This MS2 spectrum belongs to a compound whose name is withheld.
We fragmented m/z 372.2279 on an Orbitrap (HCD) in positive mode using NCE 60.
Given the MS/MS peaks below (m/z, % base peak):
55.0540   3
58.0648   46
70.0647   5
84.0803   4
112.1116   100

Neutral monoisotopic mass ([M+H]+): 372.2279 - 1.0073 = 371.2206 Da
Neutral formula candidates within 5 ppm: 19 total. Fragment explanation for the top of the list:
C19H31F2N3S -0.1 ppm, 100%
C11H27F2N9O3 +0.4 ppm, 100%
C21H29N3O3 -0.7 ppm, 100%
C13H33N5O5S +1.0 ppm, 100%
C16H30ClN7O +1.6 ppm, 100%
Parsimony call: C21H29N3O3 (-0.7 ppm, RDBE 9) beats C19H31F2N3S, which covers the fragments equally but needs more heteroatom kinds.
Observed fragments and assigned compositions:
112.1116 C7H14N+, loss of C14H16N2O3
84.0803 C5H10N+, loss of C16H20N2O3; tetrahydropyridinium (piperidine type)
70.0647 C4H8N+, loss of C17H22N2O3
58.0648 C3H8N+, loss of C18H22N2O3
Substructure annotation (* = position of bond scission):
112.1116 *CC1CCCCN1C
70.0647 *CCCN(*)C
58.0648 *CCN(*)C
Formula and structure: C21H29N3O3; c1cc(OC)c2oc(C(=O)N3CCN(CC4CCCCN4C)CC3)cc2c1
